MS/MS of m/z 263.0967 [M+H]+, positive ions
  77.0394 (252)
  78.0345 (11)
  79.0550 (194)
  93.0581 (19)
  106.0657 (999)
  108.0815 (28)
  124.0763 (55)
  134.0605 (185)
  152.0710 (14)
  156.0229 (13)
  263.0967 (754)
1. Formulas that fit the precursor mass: C12H20ClO2P (+1.8 ppm), C12H14N4OS (+2.3 ppm), C11H16ClFN2O2 (+3.8 ppm); 23 CHNOPSFCl formulas within 10 ppm
2. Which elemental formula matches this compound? C12H14N4OS
3. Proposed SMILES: CCc1nnc(NC(=O)c2cc(CC)ccn2)s1
4. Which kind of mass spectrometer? Bruker timsTOF Pro 2
5. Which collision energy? stepped 20/40/60 eV
6. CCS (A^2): 160.3
